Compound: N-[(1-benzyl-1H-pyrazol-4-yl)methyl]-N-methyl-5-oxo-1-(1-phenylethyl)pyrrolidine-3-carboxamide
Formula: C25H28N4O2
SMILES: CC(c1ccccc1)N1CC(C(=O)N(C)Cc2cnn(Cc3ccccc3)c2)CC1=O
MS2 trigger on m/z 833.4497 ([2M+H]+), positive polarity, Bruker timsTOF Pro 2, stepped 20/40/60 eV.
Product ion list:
91.055; 35 | 105.071; 113 | 126.054; 22 | 155.082; 260 | 159.093; 31 | 171.092; 663 | 175.116; 21 | 233.130; 25 | 313.166; 992 | 314.163; 48 | 417.229; 999
